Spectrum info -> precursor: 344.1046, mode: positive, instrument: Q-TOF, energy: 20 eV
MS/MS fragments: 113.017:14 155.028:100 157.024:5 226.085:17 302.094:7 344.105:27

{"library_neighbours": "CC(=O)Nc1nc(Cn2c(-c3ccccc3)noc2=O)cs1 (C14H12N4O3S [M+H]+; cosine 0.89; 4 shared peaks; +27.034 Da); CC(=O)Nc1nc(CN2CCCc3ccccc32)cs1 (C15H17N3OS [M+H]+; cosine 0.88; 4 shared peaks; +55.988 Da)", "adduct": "[M+H]+", "neutral_mass": "343.0966", "candidate_formulas": "C15H16F3N3OS (+2.1 ppm), C15H19F2N3S2 (-4.4 ppm), C10H17N9OS2 (-7.1 ppm), C10H19F2N5O2S2 (+7.3 ppm), C9H15F2N5O7 (+9.8 ppm); 82 CHNOPSFCl formulas within 10 ppm", "formula": "C15H16F3N3OS", "fragments": "302.094 C13H15F3N3S+; 155.028 C6H7N2OS+; 113.017 C4H5N2S+", "smiles": "CC(=O)Nc1nc(CNc2ccccc2CCC(F)(F)F)cs1"}
